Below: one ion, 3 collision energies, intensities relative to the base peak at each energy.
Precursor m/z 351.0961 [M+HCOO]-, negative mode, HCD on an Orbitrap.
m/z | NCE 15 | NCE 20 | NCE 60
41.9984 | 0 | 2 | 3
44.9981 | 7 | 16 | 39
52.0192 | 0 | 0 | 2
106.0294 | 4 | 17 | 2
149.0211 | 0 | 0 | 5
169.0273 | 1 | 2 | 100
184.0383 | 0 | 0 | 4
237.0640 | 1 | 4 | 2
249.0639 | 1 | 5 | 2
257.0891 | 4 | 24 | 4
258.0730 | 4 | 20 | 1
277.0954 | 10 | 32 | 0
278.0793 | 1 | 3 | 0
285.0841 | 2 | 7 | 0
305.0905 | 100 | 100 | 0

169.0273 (C9H4F3-) becomes the base peak at high energy, while 305.0905 (C16H12F3N2O-) holds that role at low energy.
FRAGMENTS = 305.0905 C16H12F3N2O-; 277.0954 C15H12F3N2-; 258.0730 C15H10F2NO-; 257.0891 C15H11F2N2-; 169.0273 C9H4F3-; 106.0294 C6H4NO-
FORMULA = C16H13F3N2O
SMILES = FC(F)(F)c1ccc(C#CCNC(=O)CC2(C#N)CC2)cc1
